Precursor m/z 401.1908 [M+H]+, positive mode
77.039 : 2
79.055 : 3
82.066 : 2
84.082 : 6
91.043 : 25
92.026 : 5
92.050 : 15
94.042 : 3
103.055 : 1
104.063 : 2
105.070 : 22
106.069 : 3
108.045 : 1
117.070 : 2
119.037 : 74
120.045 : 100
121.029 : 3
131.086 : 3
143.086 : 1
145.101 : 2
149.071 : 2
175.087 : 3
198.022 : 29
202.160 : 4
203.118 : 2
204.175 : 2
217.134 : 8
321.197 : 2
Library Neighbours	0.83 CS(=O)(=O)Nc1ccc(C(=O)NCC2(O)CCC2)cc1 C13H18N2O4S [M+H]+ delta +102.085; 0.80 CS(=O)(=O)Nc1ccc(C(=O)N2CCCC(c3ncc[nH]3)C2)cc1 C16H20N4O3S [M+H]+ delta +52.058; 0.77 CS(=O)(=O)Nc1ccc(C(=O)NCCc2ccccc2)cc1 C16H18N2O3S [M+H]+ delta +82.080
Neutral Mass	400.1821
Formula	C22H28N2O3S
Diagnostic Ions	84.082 = tetrahydropyridinium (piperidine type)
Smiles	C1CN(C(=O)c2ccc(NS(C)(=O)=O)cc2)CCC1CCc1ccc(C)cc1
Instrument	Bruker timsTOF Pro 2
Collision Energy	60 eV
